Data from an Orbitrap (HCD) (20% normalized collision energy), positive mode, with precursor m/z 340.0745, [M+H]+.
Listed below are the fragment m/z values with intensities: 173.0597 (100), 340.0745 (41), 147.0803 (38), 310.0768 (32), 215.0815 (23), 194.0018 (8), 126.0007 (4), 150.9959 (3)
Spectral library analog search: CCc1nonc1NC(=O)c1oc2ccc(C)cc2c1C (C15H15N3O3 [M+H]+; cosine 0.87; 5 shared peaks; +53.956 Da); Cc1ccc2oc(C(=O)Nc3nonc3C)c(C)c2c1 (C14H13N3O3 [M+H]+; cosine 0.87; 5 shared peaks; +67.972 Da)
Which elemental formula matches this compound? C17H13N3O3S
Which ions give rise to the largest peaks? 194.0018 C7H4N3O2S+; 173.0597 C11H9O2+; 150.9959 C6H3N2OS+; 147.0803 C10H11O+
Name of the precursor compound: 3,6-dimethyl-N-[4-(2-thienyl)-1,2,5-oxadiazol-3-yl]-1-benzofuran-2-carboxamide
Best-matching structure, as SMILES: Cc1ccc2c(C)c(C(=O)Nc3nonc3-c3cccs3)oc2c1
